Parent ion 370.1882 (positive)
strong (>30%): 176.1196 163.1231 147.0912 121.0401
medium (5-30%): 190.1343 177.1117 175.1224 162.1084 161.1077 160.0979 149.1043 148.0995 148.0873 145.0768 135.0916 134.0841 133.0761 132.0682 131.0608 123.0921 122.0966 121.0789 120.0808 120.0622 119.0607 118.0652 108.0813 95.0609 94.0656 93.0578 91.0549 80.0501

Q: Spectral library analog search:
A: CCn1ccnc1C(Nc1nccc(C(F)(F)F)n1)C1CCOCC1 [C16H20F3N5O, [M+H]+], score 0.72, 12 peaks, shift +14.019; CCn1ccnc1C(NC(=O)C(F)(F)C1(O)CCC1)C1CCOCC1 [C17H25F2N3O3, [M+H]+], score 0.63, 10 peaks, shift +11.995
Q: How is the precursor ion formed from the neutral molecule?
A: [M+H]+
Q: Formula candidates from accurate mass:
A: C16H30ClF2N3S (-2.1 ppm), C19H23N5O3 (+2.3 ppm), C19H31NO2S2 (+3.5 ppm), C19H23F4N3 (-5.1 ppm), C13H28ClN5O5 (+8.2 ppm); 50 CHNOPSFCl formulas within 10 ppm
Q: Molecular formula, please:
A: C19H23N5O3
Q: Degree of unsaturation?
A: 11
Q: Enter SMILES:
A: CCn1cnc2c1CCN(Cc1nc(-c3ccoc3)no1)C21CCOCC1
Q: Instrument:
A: Bruker timsTOF Pro 2
Q: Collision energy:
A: 60 eV
Q: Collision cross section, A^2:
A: 180.2
